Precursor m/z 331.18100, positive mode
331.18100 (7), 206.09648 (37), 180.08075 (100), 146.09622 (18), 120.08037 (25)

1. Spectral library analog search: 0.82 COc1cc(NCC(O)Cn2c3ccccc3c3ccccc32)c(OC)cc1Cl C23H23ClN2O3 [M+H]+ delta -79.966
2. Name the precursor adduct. [M+H]+
3. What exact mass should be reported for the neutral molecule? 330.1732
4. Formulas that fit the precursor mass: C22H22N2O (+1.5 ppm), C11H25ClF2N6O (-2.8 ppm), C21H27ClO (-4.0 ppm), C14H26F4N2S (-4.7 ppm), C13H29Cl2FN4 (-4.9 ppm); 19 CHNOPSFCl formulas within 5 ppm
5. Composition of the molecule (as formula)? C22H22N2O
6. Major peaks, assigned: 206.09648 C15H12N+; 180.08075 C13H10N+; 146.09622 C10H12N+; 120.08037 C8H10N+
7. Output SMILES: Cc1ccc(NCC(O)Cn2c3ccccc3c3ccccc32)cc1
8. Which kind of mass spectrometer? Orbitrap ID-X
9. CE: NCE 30
